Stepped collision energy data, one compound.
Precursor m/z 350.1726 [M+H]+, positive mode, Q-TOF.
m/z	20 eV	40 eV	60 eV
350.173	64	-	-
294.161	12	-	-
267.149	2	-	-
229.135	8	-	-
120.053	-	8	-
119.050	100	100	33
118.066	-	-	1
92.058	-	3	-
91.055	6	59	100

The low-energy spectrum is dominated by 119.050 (C8H7O+), the high-energy spectrum by 91.055 (C7H7+).
{"fragments": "119.050 C8H7O+; 91.055 C7H7+", "formula": "C18H19N7O", "smiles": "Cc1ccccc1C(=O)N1CC2CC(Nc3ccc4nnnn4n3)C2C1"}
